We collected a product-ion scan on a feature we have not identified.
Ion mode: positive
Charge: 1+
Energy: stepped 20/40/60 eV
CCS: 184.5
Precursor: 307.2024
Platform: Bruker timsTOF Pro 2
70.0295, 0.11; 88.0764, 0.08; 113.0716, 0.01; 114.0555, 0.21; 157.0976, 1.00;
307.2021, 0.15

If [M+H]+ is correct, the neutral compound is 307.2024 - 1.0073 = 306.1951 Da.
Within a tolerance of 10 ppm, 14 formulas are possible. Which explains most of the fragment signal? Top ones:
C10H26N8OS +0.3 ppm, 100%
C14H27FN2O4 -1.2 ppm, 100%
C17H26N2O3 +2.6 ppm, 100%
C12H27ClN6O +5.3 ppm, 100%
Tied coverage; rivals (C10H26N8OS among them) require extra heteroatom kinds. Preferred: C17H26N2O3, +2.6 ppm, RDBE 6.
Fragment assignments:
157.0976 C7H13N2O2+, loss of C10H14O
114.0555 C5H8NO2+, loss of C12H19NO
88.0764 C4H10NO+, loss of C13H17NO2
70.0295 C3H4NO+, loss of C14H23NO2
Q: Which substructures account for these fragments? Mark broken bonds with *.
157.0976 *CCNC(=O)N1CCOCC1
114.0555 *C(=O)N1CCOCC1
88.0764 *N1CCOCC1
70.0295 *CCNC(*)=O
Here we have N-[2-(3-tert-butylphenoxy)ethyl]morpholine-4-carboxamide, C17H26N2O3, whose SMILES is CC(C)(C)c1cccc(OCCNC(=O)N2CCOCC2)c1.
